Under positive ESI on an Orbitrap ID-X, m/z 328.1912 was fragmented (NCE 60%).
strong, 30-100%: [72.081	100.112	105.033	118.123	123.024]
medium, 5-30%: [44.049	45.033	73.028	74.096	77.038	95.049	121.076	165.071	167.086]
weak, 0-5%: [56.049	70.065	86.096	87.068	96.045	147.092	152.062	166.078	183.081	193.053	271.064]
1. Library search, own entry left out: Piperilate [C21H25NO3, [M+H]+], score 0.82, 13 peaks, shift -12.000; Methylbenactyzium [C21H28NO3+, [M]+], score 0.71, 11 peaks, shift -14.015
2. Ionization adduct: [M+H]+
3. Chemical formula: C20H25NO3
4. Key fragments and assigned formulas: 105.033 C7H5O+, 100.112 C6H14N+, 72.081 C4H10N+
5. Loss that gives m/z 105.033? C13H21NO2
6. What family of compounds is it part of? Diphenylmethanes
7. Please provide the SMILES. CCN(CC)CCOC(=O)C(O)(c1ccccc1)c1ccccc1
8. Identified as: Benactyzine
